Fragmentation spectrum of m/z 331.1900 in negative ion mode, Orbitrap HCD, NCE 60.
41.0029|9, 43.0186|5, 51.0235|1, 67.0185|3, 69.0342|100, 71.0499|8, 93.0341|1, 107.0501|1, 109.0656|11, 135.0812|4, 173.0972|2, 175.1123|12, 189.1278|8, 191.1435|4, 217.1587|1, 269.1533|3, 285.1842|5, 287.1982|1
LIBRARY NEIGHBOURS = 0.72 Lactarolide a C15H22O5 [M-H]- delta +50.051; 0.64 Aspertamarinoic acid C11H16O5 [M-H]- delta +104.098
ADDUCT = [M-H]-
FORMULA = C20H28O4
CLASS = Lipids and lipid-like molecules > Prenol lipids > Diterpenoids
SMILES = CC1CC(O)C2(C)C(C(=O)O)=CCCC2C1(C)CCc1ccoc1
NAME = 5-[2-(FURAN-3-YL)ETHYL]-8-HYDROXY-5,6,8A-TRIMETHYL-3,4,4A,6,7,8-HEXAHYDRONAPHTHALENE-1-CARBOXYLIC ACID
REPORTED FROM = Duranta erecta, Dodonaea viscosa
